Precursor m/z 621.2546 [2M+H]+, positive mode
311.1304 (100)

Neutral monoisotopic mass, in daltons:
310.1230
So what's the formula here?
C17H15FN4O
Assigned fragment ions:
311.1304 C17H16FN4O+
Which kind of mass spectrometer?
Bruker timsTOF Pro 2
Which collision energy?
40 eV
Collision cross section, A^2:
237.8
